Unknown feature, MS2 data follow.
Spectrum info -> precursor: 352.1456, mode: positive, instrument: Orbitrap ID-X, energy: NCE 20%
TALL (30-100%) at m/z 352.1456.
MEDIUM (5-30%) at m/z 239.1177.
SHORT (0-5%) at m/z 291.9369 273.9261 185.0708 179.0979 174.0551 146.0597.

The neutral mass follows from [M+H]+ as 352.1456 - 1.0073 = 351.1383 Da.
Of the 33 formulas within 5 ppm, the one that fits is C20H18FN3O2 (+0.1 ppm, RDBE 13).
With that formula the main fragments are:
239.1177 C15H15N2O+, loss of C5H4FNO
146.0597 C9H8NO+, loss of C11H11FN2O
Substructure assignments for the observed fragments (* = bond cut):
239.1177 *CC1CCN(C(=O)c2ccc3ccccc3n2)C1
This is 2-(3-{[(5-fluoropyridin-2-yl)oxy]methyl}pyrrolidine-1-carbonyl)quinoline (C20H18FN3O2): O=C(c1ccc2ccccc2n1)N1CCC(COc2ccc(F)cn2)C1
